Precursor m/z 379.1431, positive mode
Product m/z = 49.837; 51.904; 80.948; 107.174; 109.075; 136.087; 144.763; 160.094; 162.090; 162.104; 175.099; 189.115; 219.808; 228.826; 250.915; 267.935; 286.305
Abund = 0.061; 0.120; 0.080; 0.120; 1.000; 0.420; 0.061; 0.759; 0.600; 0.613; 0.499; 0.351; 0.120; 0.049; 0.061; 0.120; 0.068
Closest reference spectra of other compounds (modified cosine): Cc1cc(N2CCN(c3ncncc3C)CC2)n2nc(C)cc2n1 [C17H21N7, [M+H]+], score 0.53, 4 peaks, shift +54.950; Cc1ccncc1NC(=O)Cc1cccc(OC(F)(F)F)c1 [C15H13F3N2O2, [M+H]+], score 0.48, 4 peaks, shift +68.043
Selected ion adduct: [M+Na]+
Formula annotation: C20H21FN2O3
Annotate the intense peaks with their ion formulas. 189.115 C12H15NO+, 175.099 C11H13NO+, 162.090 C10H12NO+, 109.075 C6H9N2+
Structure, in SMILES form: N1(C(=O)Cc2cccc(OC)c2)CCN(C(=O)c2cccc(F)c2)CC1
What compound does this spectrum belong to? 1-[4-(3-fluorobenzoyl)piperazin-1-yl]-2-(3-methoxyphenyl)ethan-1-one
Instrument: Bruker timsTOF Pro 2
CE: 60 eV
CCS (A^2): 180.6
